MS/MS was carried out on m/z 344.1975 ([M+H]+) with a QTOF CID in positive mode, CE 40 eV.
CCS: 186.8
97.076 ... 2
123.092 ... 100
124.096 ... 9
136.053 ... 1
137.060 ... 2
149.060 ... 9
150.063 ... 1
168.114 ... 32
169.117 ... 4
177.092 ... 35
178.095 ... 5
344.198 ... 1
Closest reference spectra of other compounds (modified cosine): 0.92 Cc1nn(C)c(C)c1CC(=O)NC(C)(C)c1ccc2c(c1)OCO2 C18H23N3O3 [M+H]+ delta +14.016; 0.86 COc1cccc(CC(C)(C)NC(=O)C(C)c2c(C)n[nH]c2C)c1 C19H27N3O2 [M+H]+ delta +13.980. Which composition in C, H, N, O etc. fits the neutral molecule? C19H25N3O3. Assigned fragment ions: 177.092 C11H13O2+, 168.114 C8H14N3O+, 149.060 C9H9O2+, 123.092 C7H11N2+. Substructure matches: amide, benzene ring, pyrazole. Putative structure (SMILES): Cc1n[nH]c(C)c1C(C)C(=O)NC(C)(C)c1ccc2c(c1)OCCO2.
